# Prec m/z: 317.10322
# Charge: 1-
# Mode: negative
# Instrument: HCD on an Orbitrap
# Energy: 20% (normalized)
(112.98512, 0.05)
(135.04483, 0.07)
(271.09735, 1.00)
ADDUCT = [M+HCOO]-
CANDIDATE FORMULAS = C8H18ClFN4O3 (-0.5 ppm), C16H16O4 (+0.6 ppm), C9H22ClN2O3P (-2.4 ppm), C10H17N4O3P (+4.4 ppm); 15 CHNOPSFCl formulas within 5 ppm
FORMULA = C16H16O4
FRAGMENTS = 271.09735 C16H15O4-; 135.04483 C8H7O2-
CLASS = Phenylpropanoids and polyketides > Linear 1,3-diarylpropanoids
NP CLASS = Shikimates and Phenylpropanoids; Flavonoids
SMILES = COc1cc(O)ccc1CCC(=O)c1ccc(O)cc1
NAME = Loureirin C
MAIN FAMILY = Asparagaceae
